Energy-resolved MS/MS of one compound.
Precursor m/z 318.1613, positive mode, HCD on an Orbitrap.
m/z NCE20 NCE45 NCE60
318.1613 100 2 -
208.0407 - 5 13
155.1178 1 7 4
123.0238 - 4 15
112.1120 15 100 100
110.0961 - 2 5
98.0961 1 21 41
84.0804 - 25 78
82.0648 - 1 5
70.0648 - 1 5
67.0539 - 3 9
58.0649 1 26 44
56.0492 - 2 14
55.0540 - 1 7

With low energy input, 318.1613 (C17H21FN3O2+) is the prominent product ion; with high energy input, 112.1120 (C7H14N+) is.
{"adduct": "[M+H]+", "fragments": "112.1120 C7H14N+; 98.0961 C6H12N+; 84.0804 C5H10N+; 58.0649 C3H8N+; 56.0492 C3H6N+", "formula": "C17H20FN3O2", "smiles": "CCN1CCCC1CNC(=O)c1cc(-c2ccccc2F)on1"}
